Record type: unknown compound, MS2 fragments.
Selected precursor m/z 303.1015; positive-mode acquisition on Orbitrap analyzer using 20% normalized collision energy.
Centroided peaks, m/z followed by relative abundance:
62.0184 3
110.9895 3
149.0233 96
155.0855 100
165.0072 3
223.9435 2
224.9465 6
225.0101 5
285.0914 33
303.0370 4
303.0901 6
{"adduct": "[M+H]+", "formula": "C20H14O3", "smiles": "O=C(O)c1ccccc1C(=O)c1ccc2c3c(cccc13)CC2"}
